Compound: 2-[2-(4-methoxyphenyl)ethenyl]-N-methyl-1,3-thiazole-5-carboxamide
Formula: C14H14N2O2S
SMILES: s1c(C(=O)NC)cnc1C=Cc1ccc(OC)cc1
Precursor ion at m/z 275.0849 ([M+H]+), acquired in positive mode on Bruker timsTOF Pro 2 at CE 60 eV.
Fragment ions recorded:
+++, over 30%	174.0381 [C10H8NS+]
++, 5 to 30%	202.0327 [C11H8NOS+], 186.0383 [C11H8NS+], 176.0353, 173.0304 [C10H7NS+], 134.0193, 130.0656
+, up to 5%	162.0379, 160.0225, 149.0303, 128.0504, 116.0505
CCS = 165.8
